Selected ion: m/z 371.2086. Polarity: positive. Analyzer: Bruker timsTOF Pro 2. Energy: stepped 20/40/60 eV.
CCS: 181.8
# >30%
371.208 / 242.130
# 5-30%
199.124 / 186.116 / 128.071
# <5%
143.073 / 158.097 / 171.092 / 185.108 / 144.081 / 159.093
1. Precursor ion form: [M+H]+
2. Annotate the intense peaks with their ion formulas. 242.130 C14H16N3O+; 199.124 C13H15N2+; 186.116 C12H14N2+; 128.071 C6H10NO2+
3. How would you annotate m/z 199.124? C13H15N2+
4. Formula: C20H26N4O3
5. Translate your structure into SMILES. c1cc(CCNC(=O)C(=O)N2CCC(CO)C2)ccc1-n1nc(C)cc1C
